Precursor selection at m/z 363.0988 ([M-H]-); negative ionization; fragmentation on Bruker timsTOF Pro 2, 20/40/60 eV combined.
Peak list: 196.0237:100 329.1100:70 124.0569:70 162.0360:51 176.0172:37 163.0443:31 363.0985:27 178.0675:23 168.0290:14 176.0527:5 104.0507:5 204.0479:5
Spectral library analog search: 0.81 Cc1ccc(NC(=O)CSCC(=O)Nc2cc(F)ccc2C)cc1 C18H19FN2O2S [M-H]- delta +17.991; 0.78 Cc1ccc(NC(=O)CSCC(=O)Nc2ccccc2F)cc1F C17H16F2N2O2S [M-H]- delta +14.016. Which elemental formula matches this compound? C18H18F2N2O2S. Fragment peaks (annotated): 196.0237 C9H7FNOS-, 176.0172 C9H6NOS-, 168.0290 C8H7FNS-, 124.0569 C7H7FN-, 104.0507 C7H6N-. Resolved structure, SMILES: Cc1ccc(NC(=O)CSCC(=O)Nc2ccc(C)c(F)c2)cc1F.
